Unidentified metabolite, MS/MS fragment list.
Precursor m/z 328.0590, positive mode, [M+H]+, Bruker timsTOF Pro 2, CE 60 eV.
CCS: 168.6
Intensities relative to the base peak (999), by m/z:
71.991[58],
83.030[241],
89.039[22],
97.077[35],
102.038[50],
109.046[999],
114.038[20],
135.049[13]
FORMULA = C13H14FN3O2S2
SMILES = N1(c2nnc(S(=O)(=O)Cc3cccc(F)c3)s2)CCCC1
